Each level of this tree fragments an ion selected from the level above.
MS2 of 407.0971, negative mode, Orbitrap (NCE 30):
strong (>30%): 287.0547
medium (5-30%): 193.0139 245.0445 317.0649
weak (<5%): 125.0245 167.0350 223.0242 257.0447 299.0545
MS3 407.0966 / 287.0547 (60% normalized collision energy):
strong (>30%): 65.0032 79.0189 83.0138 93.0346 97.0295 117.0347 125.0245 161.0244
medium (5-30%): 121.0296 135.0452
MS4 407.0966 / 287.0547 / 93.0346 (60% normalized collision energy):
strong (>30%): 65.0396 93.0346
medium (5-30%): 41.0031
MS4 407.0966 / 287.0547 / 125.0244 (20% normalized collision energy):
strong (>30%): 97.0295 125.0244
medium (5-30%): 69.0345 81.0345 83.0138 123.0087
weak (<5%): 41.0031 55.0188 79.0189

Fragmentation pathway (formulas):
C19H19O10-, minus C4H8O4 gives C15H11O6-, minus C9H6O5 gives C6H5O-
C19H19O10-, minus C4H8O4 gives C15H11O6-, minus C9H6O3 gives C6H5O3-
1. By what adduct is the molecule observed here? [M-H]-
2. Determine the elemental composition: C19H20O10
3. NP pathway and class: Polyketides / Phloroglucinols / Acyl phloroglucinols
4. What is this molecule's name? Iriflophenone 3-C-glucoside
5. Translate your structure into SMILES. O=C(c1ccc(O)cc1)c1c(O)cc(O)c(C2OC(CO)C(O)C(O)C2O)c1O
6. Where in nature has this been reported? Aquilaria sinensis
